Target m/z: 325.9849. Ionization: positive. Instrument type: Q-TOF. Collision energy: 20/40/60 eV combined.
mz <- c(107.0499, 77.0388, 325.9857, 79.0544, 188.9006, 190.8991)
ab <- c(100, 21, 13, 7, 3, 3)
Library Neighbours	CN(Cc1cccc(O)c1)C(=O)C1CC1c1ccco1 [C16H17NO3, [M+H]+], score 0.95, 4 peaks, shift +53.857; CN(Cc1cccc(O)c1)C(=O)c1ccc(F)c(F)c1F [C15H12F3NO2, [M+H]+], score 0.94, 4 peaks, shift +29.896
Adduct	[M+H]+
Formula	C13H12BrNO2S
Fragments	107.0499 C7H7O+, 79.0544 C6H7+, 77.0388 C6H5+
Groups	amide; phenol; benzene ring; thiophene; aryl bromide
Smiles	CN(Cc1cccc(O)c1)C(=O)c1csc(Br)c1
